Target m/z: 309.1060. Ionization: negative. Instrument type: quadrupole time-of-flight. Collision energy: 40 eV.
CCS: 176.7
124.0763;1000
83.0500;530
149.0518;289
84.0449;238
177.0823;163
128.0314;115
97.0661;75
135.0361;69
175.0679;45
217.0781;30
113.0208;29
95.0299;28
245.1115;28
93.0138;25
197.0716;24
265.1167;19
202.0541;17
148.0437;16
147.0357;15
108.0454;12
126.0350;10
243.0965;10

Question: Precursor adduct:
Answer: [M-H]-
Question: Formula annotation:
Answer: C15H16F2N2O3
Question: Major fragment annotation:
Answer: 177.0823 C10H10FN2-, 149.0518 C8H6FN2-, 124.0763 C7H10NO-, 84.0449 C4H6NO-, 83.0500 C5H7O-
Question: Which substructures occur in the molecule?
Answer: carboxylic acid, amide, aniline nitrogen, benzene ring, pyrrolidine, aryl fluoride
Question: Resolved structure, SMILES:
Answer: c1(N2CCC(NC(=O)C3(C(=O)O)CC3)C2)c(F)cccc1F
